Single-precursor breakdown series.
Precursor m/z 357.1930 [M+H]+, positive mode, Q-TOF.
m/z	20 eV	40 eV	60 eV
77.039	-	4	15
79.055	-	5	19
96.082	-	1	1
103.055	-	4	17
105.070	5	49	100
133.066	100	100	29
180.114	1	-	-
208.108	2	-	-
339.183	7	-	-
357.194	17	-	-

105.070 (C8H9+) becomes the base peak at high energy, while 133.066 (C9H9O+) holds that role at low energy.
Assigned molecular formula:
C19H24N4O3
Known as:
2,5-dimethyl-N-{1-[(3-methyl-1,2,4-oxadiazol-5-yl)methyl]-2-oxoazepan-3-yl}benzamide
Translate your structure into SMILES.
C(c1nc(C)no1)N1CCCCC(NC(=O)c2cc(C)ccc2C)C1=O
